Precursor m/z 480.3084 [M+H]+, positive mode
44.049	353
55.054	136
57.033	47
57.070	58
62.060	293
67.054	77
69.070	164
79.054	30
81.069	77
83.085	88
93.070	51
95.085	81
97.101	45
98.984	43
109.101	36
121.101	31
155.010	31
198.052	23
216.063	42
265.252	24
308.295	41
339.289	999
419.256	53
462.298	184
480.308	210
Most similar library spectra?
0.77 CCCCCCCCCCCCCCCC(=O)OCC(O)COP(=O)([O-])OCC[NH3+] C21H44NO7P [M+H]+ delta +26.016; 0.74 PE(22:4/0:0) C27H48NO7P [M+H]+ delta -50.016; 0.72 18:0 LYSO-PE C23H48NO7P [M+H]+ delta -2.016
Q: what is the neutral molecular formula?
C23H46NO7P
Class-specific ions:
57.070 = butyl cation
Class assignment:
Glycerophospholipids
Putative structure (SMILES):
CCCCCCCCC=CCCCCCCCC(=O)OCC(O)COP(=O)(O)OCCN
Compound:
LPE 18:1
MS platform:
Orbitrap ID-X
Collision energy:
stepped or merged NCE 15/20/60
